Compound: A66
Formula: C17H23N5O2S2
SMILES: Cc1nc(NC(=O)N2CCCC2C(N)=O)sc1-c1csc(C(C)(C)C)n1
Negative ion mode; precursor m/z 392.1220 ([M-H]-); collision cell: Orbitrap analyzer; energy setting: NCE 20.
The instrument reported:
113.0720=8  139.0513=38  252.0628=92  392.1209=100
